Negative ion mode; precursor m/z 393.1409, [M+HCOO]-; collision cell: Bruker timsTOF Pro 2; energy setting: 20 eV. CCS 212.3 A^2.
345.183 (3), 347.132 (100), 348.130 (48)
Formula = C17H21FN4OS
Smiles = Cc1ccc(CNC(=O)NC2CCN(c3nccs3)CC2)cc1F
